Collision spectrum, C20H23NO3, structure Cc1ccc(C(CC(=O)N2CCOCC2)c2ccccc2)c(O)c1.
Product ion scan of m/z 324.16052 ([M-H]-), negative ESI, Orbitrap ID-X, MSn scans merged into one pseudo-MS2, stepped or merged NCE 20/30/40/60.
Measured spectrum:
abundant (>30%)	209.09694 [C15H13O-] 237.09165 [C16H13O2-]
less abundant (5-30%)	41.00307 [C2HO-] 107.05023 [C7H7O-] 131.05012 [C9H7O-] 159.04500 [C10H7O2-] 235.07611 [C16H11O2-] 324.15928 [C20H22NO3-]
